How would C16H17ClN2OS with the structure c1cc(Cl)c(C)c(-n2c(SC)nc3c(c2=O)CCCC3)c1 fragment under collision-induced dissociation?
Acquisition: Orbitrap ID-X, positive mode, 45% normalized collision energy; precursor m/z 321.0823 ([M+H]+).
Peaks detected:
strong (>30%): 198.0137 273.0788 [C15H14ClN2O+] 321.0820 [C16H18ClN2OS+]
medium (5-30%): 67.0541 150.0104 152.0260
weak (<5%): 79.0540 94.0650 117.0571 122.0598 151.0182 210.1148 [C14H14N2+] 238.1102 [C15H14N2O+] 245.0843 [C14H14ClN2+]
